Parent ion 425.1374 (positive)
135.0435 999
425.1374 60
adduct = [M+H]+
candidate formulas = C22H21ClN4O3 (-0.2 ppm), C20H23ClF2N4S (+0.3 ppm), C22H20F4O4 (+0.8 ppm); 121 CHNOPSFCl formulas within 5 ppm
formula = C22H21ClN4O3
rdbe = 14
groups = amide, methoxy, benzene ring, piperazine, aryl chloride
name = 2-(3-CHLOROPHENYL)-6-[4-(2-METHOXYBENZOYL)PIPERAZIN-1-YL]-2,3-DIHYDROPYRIDAZIN-3-ONE
smiles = COc1ccccc1C(=O)N1CCN(c2ccc(=O)n(-c3cccc(Cl)c3)n2)CC1
instrument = Orbitrap ID-X
collision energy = 20% (normalized)
